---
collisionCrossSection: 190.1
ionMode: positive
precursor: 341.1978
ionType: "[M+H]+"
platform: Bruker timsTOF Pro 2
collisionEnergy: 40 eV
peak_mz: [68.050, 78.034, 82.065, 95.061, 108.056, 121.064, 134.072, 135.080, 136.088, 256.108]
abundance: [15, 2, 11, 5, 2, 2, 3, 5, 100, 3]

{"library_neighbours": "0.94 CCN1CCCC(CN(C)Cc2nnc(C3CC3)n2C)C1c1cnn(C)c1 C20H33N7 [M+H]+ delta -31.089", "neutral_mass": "340.1899", "candidate_formulas": "C19H24N4O2 (+1.8 ppm), C9H22F2N10O2 (+2.9 ppm), C13H26F2N4O4 (-5.0 ppm), C16H28N4O2S (-8.2 ppm), C16H34ClO3P (-8.5 ppm); 37 CHNOPSFCl formulas within 10 ppm", "formula": "C19H24N4O2", "smiles": "Cn1c(COc2ccccc2C(=O)NC2CCCC2)nnc1C1CC1"}
